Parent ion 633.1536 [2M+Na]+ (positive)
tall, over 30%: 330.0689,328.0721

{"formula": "C16H16ClNO3", "rdbe": "9", "instrument": "Bruker timsTOF Pro 2", "collision_energy": "20/40/60 eV combined", "ccs": "253.5"}
